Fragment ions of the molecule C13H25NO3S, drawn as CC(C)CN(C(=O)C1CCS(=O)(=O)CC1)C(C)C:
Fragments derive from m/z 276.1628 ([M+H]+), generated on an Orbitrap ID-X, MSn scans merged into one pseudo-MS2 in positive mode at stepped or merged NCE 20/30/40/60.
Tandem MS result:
mz = [41.039, 55.054, 57.070, 60.081, 65.039, 67.054, 69.070, 74.096, 97.101, 116.143, 133.032, 160.043, 161.027, 234.116, 276.163]
h = [10, 4, 10, 3, 11, 100, 20, 9, 3, 28, 71, 4, 81, 25, 72]
ion = ["C3H5+", "C4H7+", "C4H9+", "C3H10N+", "C5H5+", "C5H7+", "C5H9+", "C4H12N+", "C7H13+", "C7H18N+", "C5H9O2S+", "C6H10NO2S+", "C6H9O3S+", "C10H20NO3S+", "C13H26NO3S+"]
